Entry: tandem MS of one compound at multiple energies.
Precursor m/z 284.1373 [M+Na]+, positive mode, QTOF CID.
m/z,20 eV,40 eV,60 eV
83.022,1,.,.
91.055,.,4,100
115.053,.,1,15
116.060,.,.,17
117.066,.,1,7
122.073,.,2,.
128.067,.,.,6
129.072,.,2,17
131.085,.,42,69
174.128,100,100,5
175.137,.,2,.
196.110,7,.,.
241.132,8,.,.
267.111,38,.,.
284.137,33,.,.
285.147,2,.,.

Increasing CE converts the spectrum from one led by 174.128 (C12H16N+) to one led by 91.055 (C7H7+).
1. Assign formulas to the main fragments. 267.111 C14H16N2NaO2+, 174.128 C12H16N+, 129.072 C10H9+, 91.055 C7H7+
2. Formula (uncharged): C14H19N3O2
3. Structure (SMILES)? CC(C(=O)NC(N)=O)N1CCC(c2ccccc2)C1
